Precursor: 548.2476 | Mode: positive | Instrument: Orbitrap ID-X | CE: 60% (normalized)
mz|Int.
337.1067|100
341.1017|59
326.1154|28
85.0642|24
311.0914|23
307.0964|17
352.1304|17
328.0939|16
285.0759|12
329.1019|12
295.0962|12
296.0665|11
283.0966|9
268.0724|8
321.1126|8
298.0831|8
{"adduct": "[M+NH4]+", "candidate_formulas": "C22H30ClF3N8O2 (+1.0 ppm), C28H34O10 (-2.7 ppm), C29H38O5S2 (-4.3 ppm), C22H40Cl2N2O8 (-4.5 ppm); 210 CHNOPSFCl formulas within 5 ppm", "formula": "C28H34O10", "precursor_ion": "C28H38NO10+", "class": "Phenylpropanoids and polyketides / Tannins", "np_class": "Shikimates and Phenylpropanoids; Lignans; Dibenzocyclooctadienes lignans", "smiles": "COc1cc2c(c(OC)c1OC)-c1c3cc4c(c1OCC(C)C(C)(O)C(=O)OC2C(C)(O)C(C)C3)OCO4", "name": "Gomisin D"}
